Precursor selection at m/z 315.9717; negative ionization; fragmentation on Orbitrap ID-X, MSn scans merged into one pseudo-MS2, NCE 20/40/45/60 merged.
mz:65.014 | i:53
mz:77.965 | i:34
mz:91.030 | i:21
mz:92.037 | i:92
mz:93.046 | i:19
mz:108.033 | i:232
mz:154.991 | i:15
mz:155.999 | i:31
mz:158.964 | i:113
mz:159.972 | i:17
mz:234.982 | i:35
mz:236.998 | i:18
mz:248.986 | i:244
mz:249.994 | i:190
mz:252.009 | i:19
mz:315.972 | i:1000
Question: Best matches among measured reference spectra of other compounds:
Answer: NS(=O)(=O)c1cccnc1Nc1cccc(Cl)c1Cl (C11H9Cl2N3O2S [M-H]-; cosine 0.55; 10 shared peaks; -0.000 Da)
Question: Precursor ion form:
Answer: [M-H]-
Question: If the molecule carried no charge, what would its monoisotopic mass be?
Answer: 316.9793
Question: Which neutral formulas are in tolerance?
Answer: C11H9Cl2N3O2S (-0.9 ppm), C14H4FNO5S (-1.4 ppm), C11H6Cl2F5N (-2.4 ppm), C19H5Cl2N (-2.9 ppm), C13H2F2N3O3P (-3.8 ppm); 29 CHNOPSFCl formulas within 5 ppm
Question: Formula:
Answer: C11H9Cl2N3O2S
Question: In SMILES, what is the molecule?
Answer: NS(=O)(=O)c1cnccc1Nc1ccc(Cl)c(Cl)c1
